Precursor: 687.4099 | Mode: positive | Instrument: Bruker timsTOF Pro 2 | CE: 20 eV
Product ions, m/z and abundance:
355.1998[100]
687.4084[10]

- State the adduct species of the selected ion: [2M+Na]+
- Identify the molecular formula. C19H28N2O3
